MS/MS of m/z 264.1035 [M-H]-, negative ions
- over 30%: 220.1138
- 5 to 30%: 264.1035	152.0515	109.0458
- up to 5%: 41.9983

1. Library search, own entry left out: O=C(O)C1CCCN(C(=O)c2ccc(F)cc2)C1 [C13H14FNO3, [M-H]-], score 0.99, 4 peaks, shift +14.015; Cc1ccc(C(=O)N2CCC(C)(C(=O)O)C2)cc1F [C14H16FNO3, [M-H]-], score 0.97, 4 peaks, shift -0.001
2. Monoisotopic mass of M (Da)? 265.1114
3. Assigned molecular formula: C14H16FNO3
4. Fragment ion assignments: 220.1138 C13H15FNO-, 152.0515 C8H7FNO-, 109.0458 C7H6F-
5. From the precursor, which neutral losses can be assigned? CO2 (carbon dioxide) to 220.1138
6. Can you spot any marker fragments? 41.9983 = cyanate
7. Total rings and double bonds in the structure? 7
8. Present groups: carboxylic acid; amide; benzene ring; piperidine; aryl fluoride
9. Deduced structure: Cc1cc(C(=O)N2CCCC(C(=O)O)C2)ccc1F
10. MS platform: Orbitrap ID-X
11. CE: NCE 30
